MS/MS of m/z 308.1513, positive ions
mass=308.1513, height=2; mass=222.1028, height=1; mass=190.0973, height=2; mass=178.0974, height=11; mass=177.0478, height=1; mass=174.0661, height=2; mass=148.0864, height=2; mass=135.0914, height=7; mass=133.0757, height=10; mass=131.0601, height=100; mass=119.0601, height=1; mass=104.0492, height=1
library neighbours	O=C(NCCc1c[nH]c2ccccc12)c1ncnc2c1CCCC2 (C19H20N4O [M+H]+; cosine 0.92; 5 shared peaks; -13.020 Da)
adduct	[M+H]+
formula	C17H17N5O
fragments	178.0974 C9H12N3O+; 135.0914 C8H11N2+; 133.0757 C8H9N2+; 131.0601 C8H7N2+
smiles	Cc1cc(C(=O)NCc2nc3ccccc3[nH]2)nc(C2CC2)n1
instrument	Orbitrap ID-X
collision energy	45% (normalized)
